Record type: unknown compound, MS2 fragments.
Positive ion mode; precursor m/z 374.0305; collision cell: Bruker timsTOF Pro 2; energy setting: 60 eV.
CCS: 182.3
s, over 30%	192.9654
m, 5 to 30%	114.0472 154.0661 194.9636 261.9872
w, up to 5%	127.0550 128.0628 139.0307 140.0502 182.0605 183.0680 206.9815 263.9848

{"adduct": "[M+H]+", "precursor_ion": "C17H14BrFN3O+", "formula": "C17H13BrFN3O", "rdbe": "12", "groups": "amide; benzene ring; pyridine; aryl fluoride; aryl bromide", "smiles": "C(=O)(Nc1ccncc1F)c1ccc(-c2ccccc2Br)n1C"}
